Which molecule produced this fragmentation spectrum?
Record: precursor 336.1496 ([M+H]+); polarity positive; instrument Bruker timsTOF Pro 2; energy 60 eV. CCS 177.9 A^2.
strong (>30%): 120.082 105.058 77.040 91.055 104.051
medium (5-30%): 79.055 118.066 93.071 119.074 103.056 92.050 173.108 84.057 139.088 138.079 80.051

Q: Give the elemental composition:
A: C15H21N5O2S
Q: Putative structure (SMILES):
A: CN(C)c1cccc(S(=O)(=O)N2CCCC2c2nncn2C)c1
